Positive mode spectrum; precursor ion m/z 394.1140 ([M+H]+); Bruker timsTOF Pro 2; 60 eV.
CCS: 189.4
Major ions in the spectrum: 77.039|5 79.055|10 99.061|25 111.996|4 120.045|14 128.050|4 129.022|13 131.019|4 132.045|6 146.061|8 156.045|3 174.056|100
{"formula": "C19H18ClF2N3O2", "smiles": "O=C(Nc1ccc(Cl)cn1)c1ccccc1NC(=O)C1CCC(F)(F)CC1", "name": "N-(5-chloropyridin-2-yl)-2-(4,4-difluorocyclohexaneamido)benzamide"}
